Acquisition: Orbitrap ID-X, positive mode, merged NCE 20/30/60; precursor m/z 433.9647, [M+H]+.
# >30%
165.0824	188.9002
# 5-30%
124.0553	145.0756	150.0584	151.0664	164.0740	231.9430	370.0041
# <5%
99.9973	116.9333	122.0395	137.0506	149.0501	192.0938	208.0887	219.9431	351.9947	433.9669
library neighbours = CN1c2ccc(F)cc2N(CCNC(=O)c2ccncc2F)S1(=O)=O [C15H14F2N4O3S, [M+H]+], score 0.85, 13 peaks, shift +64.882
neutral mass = 432.9566
formula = C14H13BrFN3O3S2
fragments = 370.0041 C14H14BrFN3OS+; 231.9430 C7H7BrNOS+; 208.0887 C10H11FN3O+
neutral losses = O2S (sulfur dioxide) to 370.0041
groups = amide; aniline nitrogen; sulfonamide; benzene ring; thiophene; aryl fluoride; aryl bromide
smiles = N(CCN1c2cc(F)ccc2N(C)S1(=O)=O)C(=O)c1cc(Br)cs1
